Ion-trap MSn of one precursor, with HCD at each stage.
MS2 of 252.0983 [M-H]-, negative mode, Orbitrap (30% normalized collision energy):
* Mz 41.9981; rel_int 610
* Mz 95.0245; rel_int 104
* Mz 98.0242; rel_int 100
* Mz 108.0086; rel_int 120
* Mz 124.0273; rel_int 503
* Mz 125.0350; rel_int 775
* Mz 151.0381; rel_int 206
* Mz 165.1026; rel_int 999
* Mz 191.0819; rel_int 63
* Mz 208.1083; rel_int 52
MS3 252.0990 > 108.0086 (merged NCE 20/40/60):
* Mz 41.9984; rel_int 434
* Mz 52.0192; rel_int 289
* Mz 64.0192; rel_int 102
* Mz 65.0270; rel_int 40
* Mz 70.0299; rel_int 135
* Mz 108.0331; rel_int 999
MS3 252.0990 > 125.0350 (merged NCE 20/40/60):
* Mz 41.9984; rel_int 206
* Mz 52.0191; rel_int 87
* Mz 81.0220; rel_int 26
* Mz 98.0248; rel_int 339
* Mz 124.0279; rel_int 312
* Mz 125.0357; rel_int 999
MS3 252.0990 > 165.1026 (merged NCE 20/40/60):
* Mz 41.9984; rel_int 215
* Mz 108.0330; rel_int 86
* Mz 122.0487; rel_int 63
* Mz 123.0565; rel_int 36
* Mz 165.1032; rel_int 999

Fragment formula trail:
C11H14N3O4- -(C6H12N2O2)-> C5H2NO2-
C11H14N3O4- -(C6H9NO2)-> C5H5N2O2-
Write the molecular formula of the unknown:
C11H15N3O4
Propose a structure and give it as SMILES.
CC(C)CC(NC(=O)c1ccc(=O)[nH]n1)C(=O)O
What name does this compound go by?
(2S)-4-methyl-2-[(6-oxo-1,6-dihydropyridazin-3-yl)formamido]pentanoic acid
